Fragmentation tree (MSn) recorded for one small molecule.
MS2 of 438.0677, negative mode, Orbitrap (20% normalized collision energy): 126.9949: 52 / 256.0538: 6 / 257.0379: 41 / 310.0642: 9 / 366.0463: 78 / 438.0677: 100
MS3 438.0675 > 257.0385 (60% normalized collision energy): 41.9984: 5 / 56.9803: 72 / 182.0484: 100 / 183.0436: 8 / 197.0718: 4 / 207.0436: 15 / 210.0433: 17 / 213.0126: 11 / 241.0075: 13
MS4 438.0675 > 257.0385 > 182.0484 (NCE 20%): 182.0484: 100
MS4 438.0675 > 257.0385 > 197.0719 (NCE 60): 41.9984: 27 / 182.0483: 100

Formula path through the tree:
C22H17ClN3O3S- -(C9H8ClNO)-> C13H9N2O2S- -(C2H3OS)-> C11H6N2O-
C22H17ClN3O3S- -(C9H8ClNO)-> C13H9N2O2S- -(COS)-> C12H9N2O-
1. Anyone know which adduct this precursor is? [M-H]-
2. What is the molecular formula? C22H18ClN3O3S
3. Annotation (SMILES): CC(Oc1cccc(Cl)c1)C(=O)Nc1ccc2c(c1)Sc1ncccc1C(=O)N2C
